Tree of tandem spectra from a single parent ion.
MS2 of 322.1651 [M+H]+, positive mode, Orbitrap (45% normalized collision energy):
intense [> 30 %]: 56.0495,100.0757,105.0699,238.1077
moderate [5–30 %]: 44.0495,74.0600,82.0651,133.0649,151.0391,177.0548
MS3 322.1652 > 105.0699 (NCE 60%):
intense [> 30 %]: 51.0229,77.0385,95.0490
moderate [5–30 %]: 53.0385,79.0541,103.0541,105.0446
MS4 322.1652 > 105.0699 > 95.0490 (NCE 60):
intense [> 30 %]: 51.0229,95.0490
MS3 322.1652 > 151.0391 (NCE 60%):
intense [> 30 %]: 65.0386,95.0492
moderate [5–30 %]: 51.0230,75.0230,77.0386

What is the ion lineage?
C17H24NO5+ -(C9H15NO5)-> C8H9+
C17H24NO5+ -(C9H17NO2)-> C8H7O3+
1. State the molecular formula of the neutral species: C17H23NO5
2. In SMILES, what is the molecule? O=C(O)c1ccc(OCC(O)CN2CCOCC23CCC3)cc1
